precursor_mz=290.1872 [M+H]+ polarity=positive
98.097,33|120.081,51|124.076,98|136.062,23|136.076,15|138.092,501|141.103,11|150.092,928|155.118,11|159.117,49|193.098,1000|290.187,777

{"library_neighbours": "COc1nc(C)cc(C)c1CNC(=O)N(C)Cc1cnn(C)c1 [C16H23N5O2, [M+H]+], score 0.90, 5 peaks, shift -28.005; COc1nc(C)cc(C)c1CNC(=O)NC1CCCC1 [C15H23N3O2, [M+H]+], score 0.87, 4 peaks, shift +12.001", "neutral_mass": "289.1790", "candidate_formulas": "C14H28NO3P (-2.6 ppm), C16H23N3O2 (+3.1 ppm), C15H28ClNO2 (-3.2 ppm); 10 CHNOPSFCl formulas within 10 ppm", "formula": "C16H23N3O2", "fragments": "193.098 C10H13N2O2+; 150.092 C9H12NO+; 138.092 C8H12NO+", "groups": "methoxy, urea, pyridine", "name": "1-[(2-methoxy-4,6-dimethylpyridin-3-yl)methyl]-3,3-bis(prop-2-en-1-yl)urea", "smiles": "C=CCN(CC=C)C(=O)NCc1c(C)cc(C)nc1OC", "instrument": "Bruker timsTOF Pro 2", "collision_energy": "20 eV", "ccs": "169.5"}
